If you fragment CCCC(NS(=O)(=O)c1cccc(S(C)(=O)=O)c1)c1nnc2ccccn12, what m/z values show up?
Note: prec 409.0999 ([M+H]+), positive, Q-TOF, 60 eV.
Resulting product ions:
strong (>30%): 133.0641 93.0451 132.0562 [C7H6N3+] 120.0562 [C6H6N3+] 174.1034 [C10H12N3+]
medium (5-30%): 155.0169 [C7H7O2S+] 78.0341 158.0719 [C9H8N3+] 183.0225 159.0789 147.0674 [C7H7N4+] 107.0494
